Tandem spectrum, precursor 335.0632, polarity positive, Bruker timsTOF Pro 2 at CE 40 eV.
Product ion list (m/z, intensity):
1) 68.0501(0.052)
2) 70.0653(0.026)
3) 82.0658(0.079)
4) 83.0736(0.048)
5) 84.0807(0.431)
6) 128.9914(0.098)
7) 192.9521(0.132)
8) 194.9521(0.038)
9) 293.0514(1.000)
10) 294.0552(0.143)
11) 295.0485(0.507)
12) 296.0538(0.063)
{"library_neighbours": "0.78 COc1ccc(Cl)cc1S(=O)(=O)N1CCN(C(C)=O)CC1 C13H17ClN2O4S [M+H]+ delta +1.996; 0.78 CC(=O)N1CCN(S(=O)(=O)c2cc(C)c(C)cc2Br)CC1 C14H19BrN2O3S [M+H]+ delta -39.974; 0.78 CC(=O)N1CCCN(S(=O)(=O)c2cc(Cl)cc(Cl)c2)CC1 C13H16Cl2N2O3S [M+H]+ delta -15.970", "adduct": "[M+H]+", "candidate_formulas": "C9H17F2N2O5PS (-1.4 ppm), C13H16ClFN2O3S (+1.5 ppm), C13H10F4N2O4 (-5.2 ppm), C13H16ClF5S (-6.6 ppm); 108 CHNOPSFCl formulas within 10 ppm", "formula": "C13H16ClFN2O3S", "smiles": "CC(=O)N1CCC(CNS(=O)(=O)c2cc(F)cc(Cl)c2)C1"}
